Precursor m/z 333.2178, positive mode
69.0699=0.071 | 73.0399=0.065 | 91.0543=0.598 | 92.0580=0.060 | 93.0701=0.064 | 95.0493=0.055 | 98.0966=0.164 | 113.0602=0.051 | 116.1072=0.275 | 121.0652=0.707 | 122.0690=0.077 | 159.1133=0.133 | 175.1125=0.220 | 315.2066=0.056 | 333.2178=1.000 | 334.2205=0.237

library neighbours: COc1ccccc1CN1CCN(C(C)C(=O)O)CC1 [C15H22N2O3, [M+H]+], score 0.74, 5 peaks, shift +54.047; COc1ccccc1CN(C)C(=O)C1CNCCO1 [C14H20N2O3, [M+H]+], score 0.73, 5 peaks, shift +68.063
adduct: [M+H]+
formula: C19H28N2O3
precursor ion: C19H29N2O3+
smiles: COc1ccccc1C1(CNC(=O)N2CC(C(C)(C)O)C2)CCC1
instrument: Bruker timsTOF Pro 2
collision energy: 20/40/60 eV combined
ccs: 180.5
